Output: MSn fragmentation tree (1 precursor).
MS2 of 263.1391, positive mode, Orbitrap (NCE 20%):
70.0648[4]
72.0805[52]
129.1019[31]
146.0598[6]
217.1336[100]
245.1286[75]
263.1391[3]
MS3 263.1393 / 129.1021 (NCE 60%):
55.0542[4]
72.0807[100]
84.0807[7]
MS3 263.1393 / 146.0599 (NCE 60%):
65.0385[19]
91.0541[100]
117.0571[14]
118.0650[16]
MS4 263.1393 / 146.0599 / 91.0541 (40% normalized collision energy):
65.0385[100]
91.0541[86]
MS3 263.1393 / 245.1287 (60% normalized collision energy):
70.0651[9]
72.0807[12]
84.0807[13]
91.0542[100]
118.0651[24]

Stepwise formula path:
C14H19N2O3+, minus C8H6O2 gives C6H13N2O+
C14H19N2O3+, minus C5H11NO2 gives C9H8NO+, minus C2HNO gives C7H7+
C14H19N2O3+, minus H2O gives C14H17N2O2+
1. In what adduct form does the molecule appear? [M+H]+
2. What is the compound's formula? C14H18N2O3
3. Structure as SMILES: O=C(NCC(=O)N1CCCC1)C(O)c1ccccc1
